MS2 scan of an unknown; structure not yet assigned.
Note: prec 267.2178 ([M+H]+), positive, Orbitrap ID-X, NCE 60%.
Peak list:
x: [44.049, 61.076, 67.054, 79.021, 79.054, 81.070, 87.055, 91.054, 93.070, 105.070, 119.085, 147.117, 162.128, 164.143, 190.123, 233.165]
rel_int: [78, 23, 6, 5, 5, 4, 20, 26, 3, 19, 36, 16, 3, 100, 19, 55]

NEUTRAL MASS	266.2107
FORMULA	C14H26N4O
RDBE	4
GROUPS	primary amine; urea
SMILES	C1(N)(CNC(=O)NCCN)C2CC3CC(C2)CC1C3
